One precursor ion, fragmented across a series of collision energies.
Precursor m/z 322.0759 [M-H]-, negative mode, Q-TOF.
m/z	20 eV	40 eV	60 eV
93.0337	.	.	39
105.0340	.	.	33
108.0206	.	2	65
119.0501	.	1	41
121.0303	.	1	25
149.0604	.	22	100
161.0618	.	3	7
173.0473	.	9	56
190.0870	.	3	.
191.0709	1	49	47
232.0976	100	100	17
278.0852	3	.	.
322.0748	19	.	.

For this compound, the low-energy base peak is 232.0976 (C13H14NO3-) and the high-energy base peak is 149.0604 (C9H9O2-).
Deduce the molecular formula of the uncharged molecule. C15H17NO5S
2D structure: O=C(NC1(C(=O)O)CCSC1)c1ccc2c(c1)OCCCO2
